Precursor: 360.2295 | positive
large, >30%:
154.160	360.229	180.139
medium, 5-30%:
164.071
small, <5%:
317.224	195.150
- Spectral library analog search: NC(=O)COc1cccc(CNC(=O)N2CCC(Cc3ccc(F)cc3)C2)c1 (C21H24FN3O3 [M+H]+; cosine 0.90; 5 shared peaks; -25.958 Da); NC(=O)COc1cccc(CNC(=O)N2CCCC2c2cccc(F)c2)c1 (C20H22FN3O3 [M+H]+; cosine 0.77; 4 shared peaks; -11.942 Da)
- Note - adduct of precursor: [M+H]+
- Anyone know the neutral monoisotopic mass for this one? 359.2209
- Elemental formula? C20H29N3O3
- Unsaturation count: 8
- What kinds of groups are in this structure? amide; urea; benzene ring; piperidine
- Which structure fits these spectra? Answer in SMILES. N1(C(=O)NCc2cccc(OCC(N)=O)c2)CCC(C2CCCC2)CC1
- Instrument: Bruker timsTOF Pro 2
- Which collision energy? 20 eV
